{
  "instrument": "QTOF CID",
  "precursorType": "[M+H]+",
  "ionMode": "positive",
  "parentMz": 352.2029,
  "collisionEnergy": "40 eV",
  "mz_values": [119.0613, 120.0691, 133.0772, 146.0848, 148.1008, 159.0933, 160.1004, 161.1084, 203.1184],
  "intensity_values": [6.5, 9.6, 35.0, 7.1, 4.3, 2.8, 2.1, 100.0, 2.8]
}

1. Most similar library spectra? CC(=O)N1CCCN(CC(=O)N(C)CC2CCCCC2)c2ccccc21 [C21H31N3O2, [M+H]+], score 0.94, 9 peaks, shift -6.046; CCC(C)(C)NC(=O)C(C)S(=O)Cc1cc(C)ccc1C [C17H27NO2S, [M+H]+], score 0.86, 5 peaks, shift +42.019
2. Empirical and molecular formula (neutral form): C21H25N3O2
3. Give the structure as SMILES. c1(C)cc(NC(=O)CN2CCCN(C(C)=O)c3ccccc32)ccc1C
